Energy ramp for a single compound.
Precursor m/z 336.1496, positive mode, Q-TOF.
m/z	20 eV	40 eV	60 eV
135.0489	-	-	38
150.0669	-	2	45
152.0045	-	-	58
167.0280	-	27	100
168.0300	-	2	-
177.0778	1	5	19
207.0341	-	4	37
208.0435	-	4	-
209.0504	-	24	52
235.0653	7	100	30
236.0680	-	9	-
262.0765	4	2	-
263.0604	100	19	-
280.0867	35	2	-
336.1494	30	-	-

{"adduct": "[M+H]+", "fragments": "280.0867 C11H14N5O2S+; 263.0604 C11H11N4O2S+; 235.0653 C10H11N4OS+; 209.0504 C8H9N4OS+; 207.0341 C8H7N4OS+; 177.0778 C8H9N4O+", "formula": "C15H21N5O2S", "smiles": "COc1ccc(-n2cnnc2SC(C)C(=O)NC(C)(C)C)cn1", "name": "N-tert-butyl-2-{[4-(6-methoxypyridin-3-yl)-4H-1,2,4-triazol-3-yl]sulfanyl}propanamide"}
